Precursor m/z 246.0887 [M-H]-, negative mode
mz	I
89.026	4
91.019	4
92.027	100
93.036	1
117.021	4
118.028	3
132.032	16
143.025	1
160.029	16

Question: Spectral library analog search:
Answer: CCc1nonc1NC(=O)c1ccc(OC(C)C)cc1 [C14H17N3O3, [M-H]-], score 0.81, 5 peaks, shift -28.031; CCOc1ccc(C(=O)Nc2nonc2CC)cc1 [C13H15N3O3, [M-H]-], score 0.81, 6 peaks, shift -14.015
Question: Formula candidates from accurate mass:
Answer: C12H13N3O3 (+1.2 ppm), C6H15F2N3O5 (-8.1 ppm), C12H13F4N (-9.9 ppm); 14 CHNOPSFCl formulas within 10 ppm
Question: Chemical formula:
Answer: C12H13N3O3
Question: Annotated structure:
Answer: CCOc1cccc(C(=O)Nc2nonc2C)c1
Question: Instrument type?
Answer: Bruker timsTOF Pro 2
Question: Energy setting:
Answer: 60 eV
Question: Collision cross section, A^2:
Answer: 159.4
